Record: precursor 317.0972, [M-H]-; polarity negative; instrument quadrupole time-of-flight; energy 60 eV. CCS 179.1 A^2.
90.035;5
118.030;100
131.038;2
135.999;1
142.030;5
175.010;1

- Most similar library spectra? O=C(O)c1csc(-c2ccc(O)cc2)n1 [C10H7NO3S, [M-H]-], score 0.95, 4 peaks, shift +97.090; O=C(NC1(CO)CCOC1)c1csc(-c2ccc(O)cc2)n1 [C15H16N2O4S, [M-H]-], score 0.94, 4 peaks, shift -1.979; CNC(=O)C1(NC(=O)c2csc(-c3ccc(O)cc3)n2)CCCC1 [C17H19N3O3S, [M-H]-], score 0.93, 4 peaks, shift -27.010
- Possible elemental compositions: C16H18N2O3S (+2.1 ppm), C13H16F6O2 (-3.1 ppm), C21H15FO2 (-3.6 ppm), C12H24ClFO4S (-7.3 ppm); 65 CHNOPSFCl formulas within 10 ppm
- Molecular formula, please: C16H18N2O3S
- Molecular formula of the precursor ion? C16H17N2O3S-
- Molecular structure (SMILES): CC1CCOCCN1C(=O)c1csc(-c2ccc(O)cc2)n1
